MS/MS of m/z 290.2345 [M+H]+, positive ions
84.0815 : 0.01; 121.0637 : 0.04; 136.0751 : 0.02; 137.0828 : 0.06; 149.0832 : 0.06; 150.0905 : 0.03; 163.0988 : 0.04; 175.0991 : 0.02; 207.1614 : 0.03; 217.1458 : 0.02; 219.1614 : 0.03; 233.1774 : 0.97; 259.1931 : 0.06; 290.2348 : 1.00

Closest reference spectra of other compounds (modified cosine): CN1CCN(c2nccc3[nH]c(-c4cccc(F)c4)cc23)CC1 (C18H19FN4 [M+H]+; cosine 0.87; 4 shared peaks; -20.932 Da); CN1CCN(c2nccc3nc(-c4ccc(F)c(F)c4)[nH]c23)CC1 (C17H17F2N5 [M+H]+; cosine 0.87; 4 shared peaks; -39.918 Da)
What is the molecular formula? C16H27N5
What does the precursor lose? CH5N (methylamine) to 259.1931
Structure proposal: CN1CCN(c2nccc(N3CCCC(C)(C)C3)n2)CC1
MS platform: Bruker timsTOF Pro 2
Which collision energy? stepped 20/40/60 eV
CCS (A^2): 174.0
